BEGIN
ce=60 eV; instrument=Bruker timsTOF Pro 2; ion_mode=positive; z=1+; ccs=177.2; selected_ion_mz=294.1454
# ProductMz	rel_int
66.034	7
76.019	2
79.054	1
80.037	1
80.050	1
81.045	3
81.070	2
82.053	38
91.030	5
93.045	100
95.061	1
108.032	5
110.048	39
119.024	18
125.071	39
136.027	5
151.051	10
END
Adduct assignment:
[M+H]+
From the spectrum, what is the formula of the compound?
C14H19N3O4
2D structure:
COc1cc(NC(=O)NC2CCC(C(=O)O)CC2)ccn1
